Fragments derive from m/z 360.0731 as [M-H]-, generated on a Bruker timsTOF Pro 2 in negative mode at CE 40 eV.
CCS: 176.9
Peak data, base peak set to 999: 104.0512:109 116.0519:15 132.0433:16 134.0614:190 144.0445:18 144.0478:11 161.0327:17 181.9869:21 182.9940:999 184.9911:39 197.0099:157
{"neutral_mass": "361.0805", "fragments": "197.0099 C6H5ClF3N2-; 182.9940 C5H3ClF3N2-; 134.0614 C8H8NO-", "formula": "C15H15ClF3N3O2", "rdbe": "8", "groups": "amide, alcohol, benzene ring, pyrazole, trifluoromethyl, aryl chloride", "smiles": "Cc1c(Cl)c(C(F)(F)F)nn1CC(=O)NCc1ccccc1CO"}
